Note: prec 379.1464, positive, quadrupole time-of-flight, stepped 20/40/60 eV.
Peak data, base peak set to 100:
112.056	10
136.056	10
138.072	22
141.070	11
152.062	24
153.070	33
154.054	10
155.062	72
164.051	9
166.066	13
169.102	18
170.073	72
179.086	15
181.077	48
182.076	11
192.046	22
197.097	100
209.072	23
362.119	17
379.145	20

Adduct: [M+H]+
Which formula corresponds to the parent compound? C22H19FN2O3
Can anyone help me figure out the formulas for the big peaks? 197.097 C14H13O+, 181.077 C9H10FN2O+, 170.073 C12H10O+, 155.062 C7H8FN2O+, 153.070 C12H9+
What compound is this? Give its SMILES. c1(OC(C)C(=O)Nc2ccc(F)c(C(N)=O)c2)ccc(-c2ccccc2)cc1
Which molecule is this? 5-(2-{[1,1'-biphenyl]-4-yloxy}propanamido)-2-fluorobenzamide
